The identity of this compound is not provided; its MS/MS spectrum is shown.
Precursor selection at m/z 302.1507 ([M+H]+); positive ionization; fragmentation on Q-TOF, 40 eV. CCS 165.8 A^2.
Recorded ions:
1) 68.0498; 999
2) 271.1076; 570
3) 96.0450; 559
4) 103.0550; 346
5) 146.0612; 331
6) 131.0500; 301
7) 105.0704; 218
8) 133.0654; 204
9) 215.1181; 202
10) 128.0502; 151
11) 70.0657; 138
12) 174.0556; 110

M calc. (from [M+H]+): 302.1507 - 1.0073 = 301.1434 Da
Even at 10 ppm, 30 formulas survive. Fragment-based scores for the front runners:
C16H19N3O3 +2.6 ppm, 100%
C10H20N7O2P +6.0 ppm, 94%
C9H16FN9O2 +7.7 ppm, 96%
The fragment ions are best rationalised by C16H19N3O3 (delta +2.6 ppm, RDBE 9).
So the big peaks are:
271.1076 C15H15N2O3+, loss of methylamine (CH5N)
215.1181 C13H15N2O+, loss of C3H5NO2
146.0612 C9H8NO+, loss of C7H12N2O2
133.0654 C9H9O+, loss of C7H11N3O2
131.0500 C9H7O+, loss of C7H13N3O2
105.0704 C8H9+, loss of C8H11N3O3
103.0550 C8H7+, loss of C8H13N3O3
96.0450 C5H6NO+, loss of C11H14N2O2
68.0498 C4H6N+, loss of C12H14N2O3
What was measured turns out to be CNC(=O)c1cccc(CCN2C(=O)C3CCCN3C2=O)c1, i.e. C16H19N3O3.
